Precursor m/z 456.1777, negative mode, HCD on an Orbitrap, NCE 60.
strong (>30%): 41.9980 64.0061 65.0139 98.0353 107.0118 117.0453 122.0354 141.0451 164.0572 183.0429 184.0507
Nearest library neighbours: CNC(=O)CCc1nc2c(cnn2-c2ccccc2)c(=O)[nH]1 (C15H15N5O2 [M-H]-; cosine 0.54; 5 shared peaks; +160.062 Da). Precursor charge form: [M-H]-. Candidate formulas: C21H29F2N3O4S (+0.6 ppm), C11H27F4N9O4S (+1.5 ppm), C16H33ClFN7OS2 (-2.4 ppm), C24H23N7O3 (-2.8 ppm), C32H27NS (-3.2 ppm); 98 CHNOPSFCl formulas within 5 ppm. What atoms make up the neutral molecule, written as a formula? C24H23N7O3. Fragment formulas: 141.0451 C9H5N2-, 41.9980 CNO-. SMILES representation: O=C(Cn1cnc2c(nnn2-c2ccccc2)c1=O)NCc1ccccc1CN1CCCC1=O.
